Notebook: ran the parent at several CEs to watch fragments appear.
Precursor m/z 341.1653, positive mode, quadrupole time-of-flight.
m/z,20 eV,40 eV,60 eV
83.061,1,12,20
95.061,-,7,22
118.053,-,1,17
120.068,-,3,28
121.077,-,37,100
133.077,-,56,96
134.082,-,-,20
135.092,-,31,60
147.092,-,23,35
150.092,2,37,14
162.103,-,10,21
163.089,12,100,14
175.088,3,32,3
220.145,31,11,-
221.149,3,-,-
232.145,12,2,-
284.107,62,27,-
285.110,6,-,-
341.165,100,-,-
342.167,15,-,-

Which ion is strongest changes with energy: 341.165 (C15H25N4O3S+) at the low end, 121.077 (C7H9N2+) at the high end.
- Adduct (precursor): [M+H]+
- Identify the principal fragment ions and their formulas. 284.107 C12H18N3O3S+; 232.145 C13H18N3O+; 220.145 C12H18N3O+; 175.088 C10H11N2O+; 163.089 C6H15N2OS+; 162.103 C9H12N3+; 150.092 C9H12NO+; 147.092 C9H11N2+
- Assigned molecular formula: C15H24N4O3S
- Translate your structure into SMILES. CCS(=O)(=O)NCC1CCC(=O)N(C2CC2)C1c1nccn1C
